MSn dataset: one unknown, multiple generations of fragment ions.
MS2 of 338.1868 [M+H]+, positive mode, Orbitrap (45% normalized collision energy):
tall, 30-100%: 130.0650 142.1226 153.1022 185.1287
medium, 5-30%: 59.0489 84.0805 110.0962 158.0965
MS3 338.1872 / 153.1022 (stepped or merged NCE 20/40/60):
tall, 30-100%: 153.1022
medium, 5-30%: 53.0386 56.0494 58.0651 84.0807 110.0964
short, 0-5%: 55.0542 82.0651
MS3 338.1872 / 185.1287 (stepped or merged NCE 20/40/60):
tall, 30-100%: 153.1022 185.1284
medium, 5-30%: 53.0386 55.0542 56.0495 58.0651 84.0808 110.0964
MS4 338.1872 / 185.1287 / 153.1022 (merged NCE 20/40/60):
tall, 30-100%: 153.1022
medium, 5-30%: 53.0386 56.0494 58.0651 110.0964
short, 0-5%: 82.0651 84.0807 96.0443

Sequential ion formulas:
C17H25FN3O3+, minus C9H12FNO2 gives C8H13N2O+
C17H25FN3O3+, minus C8H8FNO gives C9H17N2O2+, minus CH4O gives C8H13N2O+
MolecularFormula:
C17H24FN3O3
Candidate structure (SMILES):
COCCN1CCC(NC(=O)C(=O)Nc2ccc(C)cc2F)CC1
